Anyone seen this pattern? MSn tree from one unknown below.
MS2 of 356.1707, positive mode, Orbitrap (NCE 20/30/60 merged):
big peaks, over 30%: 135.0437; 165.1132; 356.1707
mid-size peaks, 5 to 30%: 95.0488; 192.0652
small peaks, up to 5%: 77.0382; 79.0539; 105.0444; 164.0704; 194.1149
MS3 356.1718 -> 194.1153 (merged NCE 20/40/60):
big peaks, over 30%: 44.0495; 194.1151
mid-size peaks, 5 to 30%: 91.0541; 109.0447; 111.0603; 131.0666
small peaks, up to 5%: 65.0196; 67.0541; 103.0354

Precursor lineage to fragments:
C18H22N5O3+ -(C9H8NO2)-> C9H14N4O+
- Precursor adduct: [M+H]+
- Molecular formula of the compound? C18H21N5O3
- Any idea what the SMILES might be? C(=O)(CNC(=O)c1ccccc1OC)N1CCn2c(nnc2C2CC2)C1
